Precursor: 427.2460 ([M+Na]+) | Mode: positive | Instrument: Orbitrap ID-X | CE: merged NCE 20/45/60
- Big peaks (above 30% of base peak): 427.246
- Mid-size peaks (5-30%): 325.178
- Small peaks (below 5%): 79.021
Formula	C24H36O5
Np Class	Polyketides > Cyclic polyketides > Monacolins and Monacolin derivatives
Name	lovastatin
Smiles	CCC(C)C(=O)OC1CC(C)C=C2C=CC(C)C(CCC3CC(O)CC(=O)O3)C21
Reported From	Aspergillus terreus, Monascus ruber, Monascus purpureus, Monascus pilosus, among others
